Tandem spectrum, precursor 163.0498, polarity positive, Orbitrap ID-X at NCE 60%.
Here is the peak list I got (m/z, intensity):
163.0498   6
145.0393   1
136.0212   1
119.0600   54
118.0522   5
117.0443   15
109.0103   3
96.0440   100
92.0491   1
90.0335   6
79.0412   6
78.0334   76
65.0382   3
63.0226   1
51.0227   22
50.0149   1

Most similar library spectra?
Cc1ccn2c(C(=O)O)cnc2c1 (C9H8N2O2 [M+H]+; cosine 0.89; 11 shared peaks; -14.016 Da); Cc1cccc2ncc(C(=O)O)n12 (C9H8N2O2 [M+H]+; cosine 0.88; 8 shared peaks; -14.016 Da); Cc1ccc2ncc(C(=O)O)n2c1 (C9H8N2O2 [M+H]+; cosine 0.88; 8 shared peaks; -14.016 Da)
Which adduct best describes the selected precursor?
[M+H]+
Formula:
C8H6N2O2
Identify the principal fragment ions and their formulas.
119.0600 C7H7N2+, 118.0522 C7H6N2+, 117.0443 C7H5N2+
double_bond_equivalents:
7
Which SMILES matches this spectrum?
n1ccn2c(C(=O)O)cccc12
